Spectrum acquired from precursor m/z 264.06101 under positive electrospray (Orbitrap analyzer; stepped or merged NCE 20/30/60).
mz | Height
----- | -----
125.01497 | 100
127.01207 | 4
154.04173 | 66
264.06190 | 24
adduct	[M+H]+
candidate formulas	C14H14ClNS (+0.7 ppm), C11H9N3O5 (-1.9 ppm), C11H15ClFNOS (-3.6 ppm); 12 CHNOPSFCl formulas within 5 ppm
formula	C14H14ClNS
fragments	154.04173 C8H9ClN+, 125.01497 C7H6Cl+
class	Organoheterocyclic compounds > Thienopyridines
groups	tertiary amine; benzene ring; thiophene; aryl chloride
smiles	c1cccc(Cl)c1CN1CCc2sccc2C1
name	ticlopidine
